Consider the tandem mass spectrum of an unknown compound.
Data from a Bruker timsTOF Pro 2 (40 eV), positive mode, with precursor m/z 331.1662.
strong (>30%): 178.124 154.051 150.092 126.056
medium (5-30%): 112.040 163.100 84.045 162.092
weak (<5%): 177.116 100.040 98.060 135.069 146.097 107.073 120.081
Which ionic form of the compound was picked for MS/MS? [M+H]+
Any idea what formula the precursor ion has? C18H23N2O4+
Neutral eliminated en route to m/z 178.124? C7H7NO3
Suggest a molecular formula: C18H22N2O4
What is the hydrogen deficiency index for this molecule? 9
Candidate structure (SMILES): COc1ccc(C)c2c1N(C(=O)CCN1C(=O)CCC1=O)CCC2
Name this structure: 1-[3-(8-methoxy-5-methyl-1,2,3,4-tetrahydroquinolin-1-yl)-3-oxopropyl]pyrrolidine-2,5-dione
